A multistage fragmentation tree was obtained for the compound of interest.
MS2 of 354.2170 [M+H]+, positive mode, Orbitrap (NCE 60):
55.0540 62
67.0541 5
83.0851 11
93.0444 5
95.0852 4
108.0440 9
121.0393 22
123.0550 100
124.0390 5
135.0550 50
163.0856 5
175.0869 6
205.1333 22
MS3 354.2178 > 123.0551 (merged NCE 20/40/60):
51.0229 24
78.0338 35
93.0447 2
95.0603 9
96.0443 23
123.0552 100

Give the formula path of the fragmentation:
C21H28N3O2+ -(C15H21NO)-> C6H7N2O+
Formula	C21H27N3O2
Smiles	CCC(CC)(CO)CNc1ncccc1C(=O)N1CCc2ccccc21
